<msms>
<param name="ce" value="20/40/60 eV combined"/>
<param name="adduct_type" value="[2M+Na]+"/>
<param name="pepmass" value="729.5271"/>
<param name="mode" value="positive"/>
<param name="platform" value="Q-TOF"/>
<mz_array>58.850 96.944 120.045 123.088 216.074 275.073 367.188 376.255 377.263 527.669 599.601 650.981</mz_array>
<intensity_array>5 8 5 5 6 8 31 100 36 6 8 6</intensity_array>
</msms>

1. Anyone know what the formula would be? C19H35N3O3
2. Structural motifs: amide, methoxy, urea, piperidine
3. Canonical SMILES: C1C(C(=O)N(C)C2CCC(OC)CC2)CCCN1C(=O)NCC(C)C
4. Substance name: N3-(4-methoxycyclohexyl)-N3-methyl-N1-(2-methylpropyl)piperidine-1,3-dicarboxamide
